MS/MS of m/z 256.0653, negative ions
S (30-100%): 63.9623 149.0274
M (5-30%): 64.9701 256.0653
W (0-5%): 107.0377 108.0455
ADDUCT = [M-H]-
FORMULA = C11H15NO4S
FRAGMENTS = 149.0274 C5H9O3S-; 64.9701 HO2S-; 63.9623 O2S-
RDBE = 5
SMILES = S(=O)(=O)(CC1CCCO1)Nc1ccccc1O
INSTRUMENT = Orbitrap ID-X, MSn scans merged into one pseudo-MS2
COLLISION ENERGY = NCE 20/30/40/60 merged
